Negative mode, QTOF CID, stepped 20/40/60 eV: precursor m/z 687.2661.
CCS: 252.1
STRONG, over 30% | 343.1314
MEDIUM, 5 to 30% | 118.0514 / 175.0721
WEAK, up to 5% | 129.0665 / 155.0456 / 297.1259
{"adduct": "[2M-H]-", "formula": "C18H20N2O5", "fragments": "343.1314 C18H19N2O5-, 175.0721 C6H11N2O4-, 129.0665 C5H9N2O2-, 118.0514 C4H8NO3-", "rdbe": "10", "groups": "carboxylic acid; amide; alcohol; benzene ring", "smiles": "CC(O)(CNC(=O)CNC(=O)Cc1cccc2ccccc12)C(=O)O"}
